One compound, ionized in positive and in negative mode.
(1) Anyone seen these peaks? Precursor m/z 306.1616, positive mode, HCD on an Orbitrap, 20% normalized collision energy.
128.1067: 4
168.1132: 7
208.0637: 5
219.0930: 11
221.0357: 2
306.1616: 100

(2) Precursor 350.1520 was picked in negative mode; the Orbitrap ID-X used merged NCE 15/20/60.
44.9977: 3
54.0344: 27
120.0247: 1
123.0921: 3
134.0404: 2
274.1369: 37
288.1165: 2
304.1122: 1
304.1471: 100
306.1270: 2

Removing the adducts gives 305.1543 from 306.1616 as [M+H]+; 305.1538 from 350.1520 as [M+HCOO]-.
{"formula": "C16H20FN3O2", "fragments": "from the [M+H]+ precursor, 168.1132 C8H14N3O+", "smiles": "CC(C)c1cc(C(=O)NC(CO)c2ccc(F)cc2)n(C)n1"}
